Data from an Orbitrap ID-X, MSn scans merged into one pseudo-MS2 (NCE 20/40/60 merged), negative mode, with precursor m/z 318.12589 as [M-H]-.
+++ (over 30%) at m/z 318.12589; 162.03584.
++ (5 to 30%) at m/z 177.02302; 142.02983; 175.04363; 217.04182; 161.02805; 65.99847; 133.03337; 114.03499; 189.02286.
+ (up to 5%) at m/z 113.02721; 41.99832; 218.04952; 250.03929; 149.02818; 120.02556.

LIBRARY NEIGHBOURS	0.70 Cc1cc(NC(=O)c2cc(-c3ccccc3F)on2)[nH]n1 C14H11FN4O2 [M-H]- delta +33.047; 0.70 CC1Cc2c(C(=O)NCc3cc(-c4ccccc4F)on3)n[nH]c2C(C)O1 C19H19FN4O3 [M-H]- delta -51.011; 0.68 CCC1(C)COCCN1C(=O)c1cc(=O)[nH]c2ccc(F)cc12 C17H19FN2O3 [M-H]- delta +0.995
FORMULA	C16H18FN3O3
FRAGMENTS	217.04182 C11H6FN2O2-, 189.02286 C10H4FNO2-, 162.03584 C9H5FNO-, 161.02805 C9H4FNO-, 142.02983 C9H4NO-, 133.03337 C8H4FN-, 114.03499 C8H4N-, 65.99847 C3NO-
DIAGNOSTIC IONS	41.99832 = cyanate
SMILES	O=C(NCCN1CCOCC1)c1c[nH]c2c(F)cccc2c1=O
